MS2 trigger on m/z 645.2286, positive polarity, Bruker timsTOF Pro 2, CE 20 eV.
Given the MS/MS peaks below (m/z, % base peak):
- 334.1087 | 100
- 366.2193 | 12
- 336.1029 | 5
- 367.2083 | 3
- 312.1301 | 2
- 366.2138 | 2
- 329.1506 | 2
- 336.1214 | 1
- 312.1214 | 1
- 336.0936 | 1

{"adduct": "[2M+Na]+", "neutral_mass": "311.1191", "formula": "C15H21NO4S"}
